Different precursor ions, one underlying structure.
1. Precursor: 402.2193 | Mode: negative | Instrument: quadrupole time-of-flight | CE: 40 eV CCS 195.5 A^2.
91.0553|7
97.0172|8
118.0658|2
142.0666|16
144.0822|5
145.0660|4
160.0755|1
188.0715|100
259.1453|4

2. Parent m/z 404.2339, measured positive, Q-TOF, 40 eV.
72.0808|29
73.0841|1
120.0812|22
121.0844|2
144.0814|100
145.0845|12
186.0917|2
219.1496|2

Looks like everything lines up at 403.2266 from 402.2193 as [M-H]-, 403.2266 from 404.2339 as [M+H]+ neutral.
Question: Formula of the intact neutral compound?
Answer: C25H29N3O2
Question: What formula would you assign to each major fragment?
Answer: from the [M-H]- precursor, 259.1453 C15H19N2O2-, 188.0715 C11H10NO2-, 144.0822 C10H10N-, 142.0666 C10H8N-, 91.0553 C7H7-
Question: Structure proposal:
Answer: C(=O)(CC(C)c1c[nH]c2ccccc12)NC(Cc1ccccc1)C(=O)N1CCCC1
